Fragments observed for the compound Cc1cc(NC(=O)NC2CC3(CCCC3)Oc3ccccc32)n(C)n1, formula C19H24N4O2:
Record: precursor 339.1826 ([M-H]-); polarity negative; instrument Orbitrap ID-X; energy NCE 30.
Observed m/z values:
strong (>30%): 110.0719 [C5H8N3-]
medium (5-30%): 120.0450 [C7H6NO-] 202.1232 [C13H16NO-]
weak (<5%): 93.0342 [C6H5O-] 95.0484 [C4H5N3-] 185.0970 [C13H13O-]
